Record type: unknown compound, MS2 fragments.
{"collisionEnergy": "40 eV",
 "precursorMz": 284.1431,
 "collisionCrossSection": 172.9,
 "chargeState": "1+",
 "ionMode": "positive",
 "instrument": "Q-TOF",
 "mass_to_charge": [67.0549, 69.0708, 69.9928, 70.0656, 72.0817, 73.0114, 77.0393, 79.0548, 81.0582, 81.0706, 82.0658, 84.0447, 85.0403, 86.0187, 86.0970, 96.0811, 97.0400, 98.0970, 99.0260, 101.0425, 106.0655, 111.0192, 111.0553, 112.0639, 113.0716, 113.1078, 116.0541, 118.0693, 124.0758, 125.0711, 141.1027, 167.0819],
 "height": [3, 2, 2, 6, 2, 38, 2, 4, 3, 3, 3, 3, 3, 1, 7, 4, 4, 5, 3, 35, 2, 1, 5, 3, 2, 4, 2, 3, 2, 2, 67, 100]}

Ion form [M+H]+; neutral M computed as 284.1431 - 1.0073 = 283.1358.
The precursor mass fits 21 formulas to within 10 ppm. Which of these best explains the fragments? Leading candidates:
C13H21N3O2S +1.3 ppm, 99%
C10H22FN3O3S -2.7 ppm, 62%
C8H16F3N7O -3.6 ppm, 42%
C8H22ClN7S +4.3 ppm, 68%
C13H18FN3O3 +9.2 ppm, 75%
Checked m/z 73.0114 again - fits C3H5S+ under C13H21N3O2S, nothing fits under C13H18FN3O3.
Formula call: C13H21N3O2S | +1.3 ppm | RDBE 5
How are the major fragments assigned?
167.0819 C8H11N2O2+, loss of C5H11NS
141.1027 C7H13N2O+, loss of C6H9NOS
111.0553 C5H7N2O+, loss of C8H15NOS
101.0425 C5H9S+, loss of C8H13N3O2
98.0970 C6H12N+, loss of C7H10N2O2S
73.0114 C3H5S+, loss of C10H17N3O2
70.0656 C4H8N+, loss of C9H14N2O2S
Interpreted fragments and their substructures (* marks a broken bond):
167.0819 *C(=O)Nc1cc(C(C)(C)C)on1
141.1027 *Nc1cc(C(C)(C)C)on1
111.0553 *NC(=O)NCC1(*)CC1
101.0425 *CC1(SC)CC1
Best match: 1-(5-tert-butyl-1,2-oxazol-3-yl)-3-{[1-(methylsulfanyl)cyclopropyl]methyl}urea (C13H21N3O2S), SMILES CSC1(CNC(=O)Nc2cc(C(C)(C)C)on2)CC1
